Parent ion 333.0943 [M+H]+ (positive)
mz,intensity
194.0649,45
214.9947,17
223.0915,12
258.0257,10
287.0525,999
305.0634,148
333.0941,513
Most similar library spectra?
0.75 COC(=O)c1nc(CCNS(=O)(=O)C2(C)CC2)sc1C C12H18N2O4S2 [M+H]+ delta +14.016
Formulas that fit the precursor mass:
C12H20Cl2F2N2O2 (+0.1 ppm), C9H17FN2O10 (+0.9 ppm), C13H20N2O4S2 (+1.7 ppm), C21H13FO3 (+6.5 ppm); 88 CHNOPSFCl formulas within 10 ppm
Elemental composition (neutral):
C13H20N2O4S2
Which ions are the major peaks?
305.0634 C11H17N2O4S2+; 287.0525 C11H15N2O3S2+
Give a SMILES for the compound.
CCOC(=O)c1nc(CCNS(=O)(=O)C2(C)CC2)sc1C
Instrument:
Bruker timsTOF Pro 2
Which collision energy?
20 eV
CCS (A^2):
171.6
